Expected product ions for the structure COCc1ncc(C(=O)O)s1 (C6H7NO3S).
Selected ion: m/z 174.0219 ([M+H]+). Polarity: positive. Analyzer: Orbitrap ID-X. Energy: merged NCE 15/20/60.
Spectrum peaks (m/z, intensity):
m/z	rel_int
44.9792	8
54.0336	11
58.9947	9
70.0284	19
86.0056	17
141.9957	43
160.0062	100
174.0219	19
